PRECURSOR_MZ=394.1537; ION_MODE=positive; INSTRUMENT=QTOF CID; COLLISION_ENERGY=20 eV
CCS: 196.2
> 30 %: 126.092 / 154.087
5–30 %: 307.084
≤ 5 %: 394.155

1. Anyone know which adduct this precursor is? [M+H]+
2. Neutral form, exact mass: 393.1455
3. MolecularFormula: C19H24ClN3O4
4. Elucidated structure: CCC(C(=O)Nc1ccc(C(=O)N2CCOCC2)c(Cl)c1)N1CCCC1=O
